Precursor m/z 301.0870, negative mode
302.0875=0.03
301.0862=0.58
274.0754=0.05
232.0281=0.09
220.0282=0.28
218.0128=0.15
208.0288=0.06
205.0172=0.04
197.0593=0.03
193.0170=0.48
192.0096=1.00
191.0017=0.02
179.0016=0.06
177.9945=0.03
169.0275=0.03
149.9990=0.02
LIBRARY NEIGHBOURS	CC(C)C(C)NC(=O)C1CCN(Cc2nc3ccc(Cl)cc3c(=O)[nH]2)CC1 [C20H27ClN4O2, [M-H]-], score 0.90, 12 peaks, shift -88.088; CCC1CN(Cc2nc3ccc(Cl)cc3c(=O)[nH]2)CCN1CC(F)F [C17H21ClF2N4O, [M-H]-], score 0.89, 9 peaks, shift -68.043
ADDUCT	[M-H]-
FORMULA	C15H15ClN4O
FRAGMENTS	220.0282 C10H7ClN3O-, 193.0170 C9H6ClN2O-, 192.0096 C9H5ClN2O-
GROUPS	tertiary amine, nitrile, benzene ring, piperidine, pyrimidine, aryl chloride
SMILES	N#CC1CCN(Cc2nc3ccc(Cl)cc3c(=O)[nH]2)CC1
INSTRUMENT	Bruker timsTOF Pro 2
COLLISION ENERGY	40 eV
